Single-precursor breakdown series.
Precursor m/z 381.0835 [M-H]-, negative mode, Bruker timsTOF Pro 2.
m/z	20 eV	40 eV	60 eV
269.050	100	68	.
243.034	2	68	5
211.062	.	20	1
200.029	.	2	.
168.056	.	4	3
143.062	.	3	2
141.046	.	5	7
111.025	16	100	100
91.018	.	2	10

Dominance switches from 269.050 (C13H9N4OS-) to 111.025 (C6H4FO-) across the collision energy range.
- Assign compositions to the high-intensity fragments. 269.050 C13H9N4OS-; 243.034 C11H7N4OS-; 211.062 C11H7N4O-; 111.025 C6H4FO-
- Formula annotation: C19H15FN4O2S
- Annotation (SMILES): O=c1[nH]c(SCCOc2ccc(F)cc2)nc2c1cnn2-c1ccccc1
